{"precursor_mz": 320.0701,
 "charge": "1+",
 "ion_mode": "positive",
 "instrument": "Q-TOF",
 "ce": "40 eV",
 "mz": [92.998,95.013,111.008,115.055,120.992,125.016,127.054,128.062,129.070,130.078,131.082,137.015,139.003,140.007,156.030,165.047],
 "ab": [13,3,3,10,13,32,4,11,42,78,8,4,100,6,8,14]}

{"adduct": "[M+H]+", "formula": "C16H14ClNO4", "smiles": "O=C(O)c1coc(C(=O)NCC2(c3ccccc3Cl)CC2)c1"}
